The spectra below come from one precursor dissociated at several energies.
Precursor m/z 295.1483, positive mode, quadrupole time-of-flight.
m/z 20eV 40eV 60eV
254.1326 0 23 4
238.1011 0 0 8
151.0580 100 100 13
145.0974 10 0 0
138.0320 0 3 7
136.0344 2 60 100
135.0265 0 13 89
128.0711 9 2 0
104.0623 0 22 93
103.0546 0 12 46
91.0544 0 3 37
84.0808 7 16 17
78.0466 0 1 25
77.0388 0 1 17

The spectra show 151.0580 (C9H11S+) as the strongest signal at low energy, with 136.0344 (C8H8S+) taking its place at high energy.
1. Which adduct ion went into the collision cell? [M+H]+
2. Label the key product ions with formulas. 151.0580 C9H11S+; 136.0344 C8H8S+; 135.0265 C8H7S+; 104.0623 C8H8+; 103.0546 C8H7+; 91.0544 C7H7+; 84.0808 C5H10N+; 78.0466 C6H6+
3. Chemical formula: C15H22N2O2S
4. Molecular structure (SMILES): CSc1ccc(C(C)NC(=O)N2CCC(C)(O)C2)cc1
